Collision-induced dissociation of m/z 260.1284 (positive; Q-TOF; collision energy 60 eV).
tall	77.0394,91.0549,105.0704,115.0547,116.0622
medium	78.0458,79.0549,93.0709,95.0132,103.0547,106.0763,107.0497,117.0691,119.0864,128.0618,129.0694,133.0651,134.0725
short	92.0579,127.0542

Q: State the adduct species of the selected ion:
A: [M+H]+
Q: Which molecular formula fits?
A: C15H17NO3
Q: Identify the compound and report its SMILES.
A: Cc1cc(CCNC(=O)c2ccco2)cc(C)c1O
Q: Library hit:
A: N-[2-(4-hydroxy-3,5-dimethylphenyl)ethyl]furan-2-carboxamide
